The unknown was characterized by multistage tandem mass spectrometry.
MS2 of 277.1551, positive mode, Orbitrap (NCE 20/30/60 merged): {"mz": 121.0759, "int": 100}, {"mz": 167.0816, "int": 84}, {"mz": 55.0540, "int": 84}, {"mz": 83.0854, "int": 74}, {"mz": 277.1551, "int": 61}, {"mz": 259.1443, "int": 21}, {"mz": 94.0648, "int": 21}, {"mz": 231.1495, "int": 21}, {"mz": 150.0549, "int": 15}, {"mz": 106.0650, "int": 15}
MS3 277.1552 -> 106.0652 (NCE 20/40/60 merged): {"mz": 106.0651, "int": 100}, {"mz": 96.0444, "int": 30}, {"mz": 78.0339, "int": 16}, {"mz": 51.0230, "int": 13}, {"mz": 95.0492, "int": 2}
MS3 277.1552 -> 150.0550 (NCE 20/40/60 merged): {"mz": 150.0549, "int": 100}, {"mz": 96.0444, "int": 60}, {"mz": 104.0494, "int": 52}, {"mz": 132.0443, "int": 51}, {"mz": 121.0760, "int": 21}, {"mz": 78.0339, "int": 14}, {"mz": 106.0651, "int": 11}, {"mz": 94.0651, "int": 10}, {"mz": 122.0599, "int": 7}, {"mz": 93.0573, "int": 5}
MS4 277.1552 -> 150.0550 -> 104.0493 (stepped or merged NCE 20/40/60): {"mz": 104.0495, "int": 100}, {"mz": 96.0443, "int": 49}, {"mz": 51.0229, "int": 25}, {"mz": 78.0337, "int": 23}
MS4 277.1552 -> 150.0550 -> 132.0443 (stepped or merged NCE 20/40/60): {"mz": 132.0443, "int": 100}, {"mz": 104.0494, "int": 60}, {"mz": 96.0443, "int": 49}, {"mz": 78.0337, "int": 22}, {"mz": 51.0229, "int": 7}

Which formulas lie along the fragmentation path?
C15H21N2O3+ -(C8H13NO3)-> C7H8N+
C15H21N2O3+ -(C7H13NO)-> C8H8NO2+ -(CH2O2)-> C7H6N+
C15H21N2O3+ -(C7H13NO)-> C8H8NO2+ -(H2O)-> C8H6NO+
Q: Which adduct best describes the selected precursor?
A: [M+H]+
Q: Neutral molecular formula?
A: C15H20N2O3
Q: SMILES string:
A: O=C(NC(Cc1ccccn1)C(=O)O)C1CCCCC1
